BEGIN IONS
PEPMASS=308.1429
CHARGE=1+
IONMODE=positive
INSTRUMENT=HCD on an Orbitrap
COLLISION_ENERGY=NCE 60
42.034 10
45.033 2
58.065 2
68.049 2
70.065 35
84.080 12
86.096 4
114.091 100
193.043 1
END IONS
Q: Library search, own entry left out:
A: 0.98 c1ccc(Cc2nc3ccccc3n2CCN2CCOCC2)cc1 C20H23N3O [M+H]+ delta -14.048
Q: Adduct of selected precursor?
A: [M+H]+
Q: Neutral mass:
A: 307.1354
Q: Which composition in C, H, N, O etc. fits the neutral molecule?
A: C15H21N3O2S
Q: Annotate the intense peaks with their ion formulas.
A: 114.091 C6H12NO+; 84.080 C5H10N+; 70.065 C4H8N+
Q: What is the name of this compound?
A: Fabomotizole
Q: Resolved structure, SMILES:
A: CCOc1ccc2nc(SCCN3CCOCC3)[nH]c2c1
